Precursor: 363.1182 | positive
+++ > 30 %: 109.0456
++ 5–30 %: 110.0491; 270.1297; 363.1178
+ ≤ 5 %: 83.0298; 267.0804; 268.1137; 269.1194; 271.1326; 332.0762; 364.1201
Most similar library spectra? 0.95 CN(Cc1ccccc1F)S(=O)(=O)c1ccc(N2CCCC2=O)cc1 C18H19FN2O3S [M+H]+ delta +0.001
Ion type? [M+H]+
Molecular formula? C18H19FN2O3S
Functional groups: lactam, sulfonamide, benzene ring, aryl fluoride
What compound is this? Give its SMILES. CN(Cc1ccc(F)cc1)S(=O)(=O)c1ccc(N2CCCC2=O)cc1
Instrument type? Bruker timsTOF Pro 2
CE: 20 eV
Collision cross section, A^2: 184.5
